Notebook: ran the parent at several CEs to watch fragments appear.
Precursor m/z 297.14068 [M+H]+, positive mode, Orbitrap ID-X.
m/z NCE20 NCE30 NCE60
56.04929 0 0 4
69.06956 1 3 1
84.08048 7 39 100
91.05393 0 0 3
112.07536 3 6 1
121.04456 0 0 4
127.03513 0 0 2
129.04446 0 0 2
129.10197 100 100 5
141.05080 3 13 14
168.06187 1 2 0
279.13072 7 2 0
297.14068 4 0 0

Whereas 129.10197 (C6H13N2O+) is the most intense fragment under gentle conditions, 84.08048 (C5H10N+) prevails under harsh ones.
{"fragments": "141.05080 C8H7F2+; 129.10197 C6H13N2O+; 84.08048 C5H10N+", "formula": "C15H18F2N2O2", "smiles": "O=C(CCc1cccc(F)c1F)NC1CCCCNC1=O"}
